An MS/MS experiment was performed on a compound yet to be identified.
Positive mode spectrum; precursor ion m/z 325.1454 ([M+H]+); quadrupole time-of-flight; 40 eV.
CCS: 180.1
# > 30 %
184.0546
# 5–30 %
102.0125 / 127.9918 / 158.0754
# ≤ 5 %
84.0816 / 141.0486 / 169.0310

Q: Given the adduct [M+H]+, what is the neutral mass? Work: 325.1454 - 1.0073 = 324.1381 Da.
Only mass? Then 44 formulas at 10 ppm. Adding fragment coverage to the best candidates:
C10H21FN6O3S +0.4 ppm, 100%
C11H25N4O3PS -1.2 ppm, 100%
C13H20N6O2S +3.9 ppm, 100%
C8H21ClN10S +6.6 ppm, 100%
C10H18F2N6O4 +7.3 ppm, 100%
The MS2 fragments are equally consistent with C13H20N6O2S and with C8H21ClN10S; C13H20N6O2S is the formula (+3.9 ppm, RDBE 7).
Breaking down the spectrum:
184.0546 C7H10N3OS+, loss of C6H11N3O
158.0754 C6H12N3S+, loss of C7H9N3O2
141.0486 C6H9N2S+, loss of C7H12N4O2
127.9918 C3H2N3OS+, loss of C10H19N3O
102.0125 C2H4N3S+, loss of C11H17N3O2
Candidate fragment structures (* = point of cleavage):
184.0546 *C(=O)Nc1nnc(C(C)(C)C)s1
158.0754 *Nc1nnc(C(C)(C)C)s1
141.0486 *c1nnc(C(C)(C)C)s1
127.9918 *C(=O)Nc1nnc(*)s1
It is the C13H20N6O2S compound drawn as C(C)(C)(NC(=O)Nc1nnc(C(C)(C)C)s1)c1nc(C)no1.
